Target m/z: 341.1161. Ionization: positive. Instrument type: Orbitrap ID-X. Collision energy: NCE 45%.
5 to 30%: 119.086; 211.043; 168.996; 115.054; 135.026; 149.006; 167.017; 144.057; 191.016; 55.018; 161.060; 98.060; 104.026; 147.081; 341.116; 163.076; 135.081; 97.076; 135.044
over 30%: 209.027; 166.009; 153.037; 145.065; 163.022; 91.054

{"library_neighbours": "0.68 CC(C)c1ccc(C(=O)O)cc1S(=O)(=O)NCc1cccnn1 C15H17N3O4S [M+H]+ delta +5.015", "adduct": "[M+H]+", "candidate_formulas": "C14H22ClFO6 (-0.2 ppm), C18H17ClN4O (-0.8 ppm), C15H20N2O5S (-1.4 ppm), C19H12N6O (+4.6 ppm); 40 CHNOPSFCl formulas within 5 ppm", "formula": "C15H20N2O5S", "fragments": "211.043 C10H11O3S+, 209.027 C10H9O3S+, 166.009 C8H6O2S+, 163.022 C9H7OS+, 153.037 C8H9OS+, 145.065 C10H9O+, 119.086 C9H11+, 91.054 C7H7+", "smiles": "CC(C)c1ccc(C(=O)O)cc1S(=O)(=O)N1CCNC(=O)CC1"}
